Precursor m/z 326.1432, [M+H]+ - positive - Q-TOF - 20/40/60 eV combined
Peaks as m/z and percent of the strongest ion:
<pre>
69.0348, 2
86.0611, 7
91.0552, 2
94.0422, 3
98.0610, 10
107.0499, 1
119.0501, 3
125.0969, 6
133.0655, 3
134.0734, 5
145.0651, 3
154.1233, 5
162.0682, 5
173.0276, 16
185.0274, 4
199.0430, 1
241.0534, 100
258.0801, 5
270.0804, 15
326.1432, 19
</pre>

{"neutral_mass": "325.1348", "precursor_ion": "C16H24NO4S+", "fragments": "270.0804 C12H16NO4S+; 241.0534 C11H13O4S+; 173.0276 C7H9O3S+", "formula": "C16H23NO4S", "rdbe": "6", "groups": "amide, benzene ring", "smiles": "CC1(C)CCN1C(=O)CCCOc1ccc(S(C)(=O)=O)cc1"}
